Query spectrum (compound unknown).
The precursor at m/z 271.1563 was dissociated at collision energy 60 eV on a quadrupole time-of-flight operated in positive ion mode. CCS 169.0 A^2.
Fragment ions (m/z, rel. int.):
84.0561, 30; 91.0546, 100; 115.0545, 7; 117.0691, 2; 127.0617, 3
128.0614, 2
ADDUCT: [M+H]+
FORMULA: C15H18N4O
SMILES: C1CC(C(NC(=O)c2cnnn2C)c2ccccc2)C1
